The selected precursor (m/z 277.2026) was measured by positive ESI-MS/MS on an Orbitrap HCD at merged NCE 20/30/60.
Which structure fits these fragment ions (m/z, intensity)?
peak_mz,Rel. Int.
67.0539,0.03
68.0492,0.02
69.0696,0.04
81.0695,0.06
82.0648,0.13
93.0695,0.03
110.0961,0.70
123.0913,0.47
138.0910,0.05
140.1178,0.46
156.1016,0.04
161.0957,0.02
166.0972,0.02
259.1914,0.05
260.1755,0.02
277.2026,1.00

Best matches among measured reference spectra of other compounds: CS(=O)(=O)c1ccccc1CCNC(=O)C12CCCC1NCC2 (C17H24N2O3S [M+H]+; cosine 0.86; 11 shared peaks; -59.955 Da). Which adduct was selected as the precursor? [M+H]+. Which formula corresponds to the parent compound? C15H24N4O. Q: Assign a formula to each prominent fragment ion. 140.1178 C7H14N3+, 123.0913 C7H11N2+, 110.0961 C7H12N+, 82.0648 C5H8N+, 81.0695 C6H9+. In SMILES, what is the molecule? Cc1cc(CCNC(=O)C23CCCC2NCC3)nn1C.
